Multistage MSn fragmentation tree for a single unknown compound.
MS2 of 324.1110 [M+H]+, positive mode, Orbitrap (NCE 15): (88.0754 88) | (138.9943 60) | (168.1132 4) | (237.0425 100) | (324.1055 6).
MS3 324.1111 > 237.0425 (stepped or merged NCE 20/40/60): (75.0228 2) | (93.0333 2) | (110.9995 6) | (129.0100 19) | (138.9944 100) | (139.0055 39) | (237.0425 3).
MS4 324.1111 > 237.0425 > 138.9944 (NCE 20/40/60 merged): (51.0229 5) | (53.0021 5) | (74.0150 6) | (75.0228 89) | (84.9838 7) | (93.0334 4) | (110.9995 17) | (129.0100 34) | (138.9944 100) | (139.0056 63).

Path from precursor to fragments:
C15H19ClN3O3+ -(C4H9NO)-> C11H10ClN2O2+ -(C4H6N2O)-> C7H4ClO+
formula	C15H18ClN3O3
smiles	CC(CC(=O)N1CCOCC1)=NNC(=O)c1ccc(Cl)cc1
